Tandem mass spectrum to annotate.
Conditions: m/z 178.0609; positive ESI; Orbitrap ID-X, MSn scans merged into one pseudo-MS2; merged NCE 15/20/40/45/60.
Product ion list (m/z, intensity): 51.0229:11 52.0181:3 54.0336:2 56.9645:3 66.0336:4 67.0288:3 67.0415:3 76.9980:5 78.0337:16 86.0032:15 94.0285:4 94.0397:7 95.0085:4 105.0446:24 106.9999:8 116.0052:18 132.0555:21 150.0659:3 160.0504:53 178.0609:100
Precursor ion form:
[M+H]+
From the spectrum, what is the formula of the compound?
C8H7N3O2
What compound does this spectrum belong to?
7-methylpyrazolo[1,5-a]pyrimidine-6-carboxylic acid
Elucidated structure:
OC(=O)c1cnc2ccnn2c1C
